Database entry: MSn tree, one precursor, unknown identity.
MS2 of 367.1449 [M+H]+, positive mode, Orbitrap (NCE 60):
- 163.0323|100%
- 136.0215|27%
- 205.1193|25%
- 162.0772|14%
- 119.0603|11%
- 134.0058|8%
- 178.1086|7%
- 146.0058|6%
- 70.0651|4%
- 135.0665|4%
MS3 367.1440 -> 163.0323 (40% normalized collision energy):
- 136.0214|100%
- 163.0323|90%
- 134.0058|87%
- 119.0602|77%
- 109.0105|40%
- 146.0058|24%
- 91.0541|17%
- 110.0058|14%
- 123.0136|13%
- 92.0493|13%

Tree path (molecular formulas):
C17H19N8S+ -(C9H12N6)-> C8H7N2S+
{"formula": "C17H18N8S", "smiles": "c1ccc(-c2[nH]ncc2CN2CCN(c3cnn4cnnc4c3)CC2)s1", "name": "1-{[3-(THIOPHEN-2-YL)-1H-PYRAZOL-4-YL]METHYL}-4-{[1,2,4]TRIAZOLO[4,3-B]PYRIDAZIN-7-YL}PIPERAZINE"}
